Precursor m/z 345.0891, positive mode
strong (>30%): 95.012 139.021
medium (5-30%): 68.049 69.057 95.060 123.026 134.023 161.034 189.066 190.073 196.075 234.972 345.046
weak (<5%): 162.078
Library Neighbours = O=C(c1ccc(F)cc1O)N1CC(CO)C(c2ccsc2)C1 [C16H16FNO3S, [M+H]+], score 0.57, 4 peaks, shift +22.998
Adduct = [M+H]+
Candidate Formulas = C17H16N2O4S (-3.6 ppm), C9H18ClFN6O3S (-4.5 ppm), C14H17ClF4O3 (+4.6 ppm); 51 CHNOPSFCl formulas within 5 ppm
Formula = C17H16N2O4S
Precursor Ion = C17H17N2O4S+
Groups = sulfone, benzene ring, furan
Smiles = Cc1ccc(S(=O)(=O)c2nc(-c3ccco3)oc2NC2CC2)cc1
Instrument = Orbitrap ID-X
Collision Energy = NCE 30
